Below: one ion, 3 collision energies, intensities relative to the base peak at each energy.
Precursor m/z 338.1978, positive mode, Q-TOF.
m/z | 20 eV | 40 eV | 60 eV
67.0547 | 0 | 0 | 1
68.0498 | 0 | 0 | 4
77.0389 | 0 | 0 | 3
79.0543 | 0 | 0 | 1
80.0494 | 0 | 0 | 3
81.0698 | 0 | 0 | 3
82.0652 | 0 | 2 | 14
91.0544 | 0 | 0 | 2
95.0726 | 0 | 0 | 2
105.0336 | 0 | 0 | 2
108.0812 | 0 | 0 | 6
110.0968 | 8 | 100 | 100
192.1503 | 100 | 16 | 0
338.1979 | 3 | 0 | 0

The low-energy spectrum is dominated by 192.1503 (C11H18N3+), the high-energy spectrum by 110.0968 (C7H12N+).
{"adduct": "[M+H]+", "fragments": "192.1503 C11H18N3+; 110.0968 C7H12N+; 82.0652 C5H8N+", "formula": "C19H23N5O", "smiles": "n1cc(C)cn1CC1CCCN1C(C)c1nnc(-c2ccccc2)o1"}
